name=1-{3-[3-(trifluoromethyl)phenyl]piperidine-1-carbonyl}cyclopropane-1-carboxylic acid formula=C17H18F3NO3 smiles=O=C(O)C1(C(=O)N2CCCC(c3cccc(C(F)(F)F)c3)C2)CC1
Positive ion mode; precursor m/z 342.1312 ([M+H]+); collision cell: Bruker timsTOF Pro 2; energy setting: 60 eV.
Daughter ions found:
strong (above 30% of base peak): m/z 95.0137, 159.0426, 165.0516
medium (5-30%): m/z 69.0340, 109.0456, 113.0238, 129.0694, 142.0782, 145.0461, 185.0579, 191.0671
